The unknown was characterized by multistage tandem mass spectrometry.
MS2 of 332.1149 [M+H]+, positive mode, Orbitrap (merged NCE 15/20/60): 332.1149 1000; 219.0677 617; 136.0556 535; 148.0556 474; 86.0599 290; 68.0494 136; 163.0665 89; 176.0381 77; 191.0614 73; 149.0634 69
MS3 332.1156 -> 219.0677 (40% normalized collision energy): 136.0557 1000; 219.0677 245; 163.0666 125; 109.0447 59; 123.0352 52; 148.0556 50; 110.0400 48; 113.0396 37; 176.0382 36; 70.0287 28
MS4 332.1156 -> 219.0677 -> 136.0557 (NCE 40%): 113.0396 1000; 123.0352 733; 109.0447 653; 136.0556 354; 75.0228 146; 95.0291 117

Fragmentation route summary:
C15H15FN5O3+ -(C5H7NO2)-> C10H8FN4O+
formula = C15H14FN5O3
smiles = Cc1c(N2C(=O)C3CC(O)CN3C2=O)nnn1-c1ccc(F)cc1
